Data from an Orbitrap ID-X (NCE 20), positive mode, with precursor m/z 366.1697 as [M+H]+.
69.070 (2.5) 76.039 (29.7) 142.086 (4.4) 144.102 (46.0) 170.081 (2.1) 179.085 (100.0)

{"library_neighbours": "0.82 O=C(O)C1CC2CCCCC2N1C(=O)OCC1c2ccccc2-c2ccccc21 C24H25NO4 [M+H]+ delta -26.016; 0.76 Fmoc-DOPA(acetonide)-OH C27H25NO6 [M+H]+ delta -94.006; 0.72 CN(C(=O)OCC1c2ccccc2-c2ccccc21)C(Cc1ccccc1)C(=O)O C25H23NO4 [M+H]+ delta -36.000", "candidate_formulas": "C12H21F2N7O4 (+0.3 ppm), C22H23NO4 (-0.8 ppm), C10H23F4N7OS (+0.9 ppm), C15H20FN7O3 (+3.4 ppm), C19H24FNO5 (-3.9 ppm); 33 CHNOPSFCl formulas within 5 ppm", "formula": "C22H23NO4", "fragments": "179.085 C14H11+, 144.102 C7H14NO2+, 76.039 C2H6NO2+", "groups": "carboxylic acid; carbamate; benzene ring", "name": "N-Fmoc-N-cyclopentylglycine", "smiles": "O=C(O)CN(C(=O)OCC1c2ccccc2-c2ccccc21)C1CCCC1"}
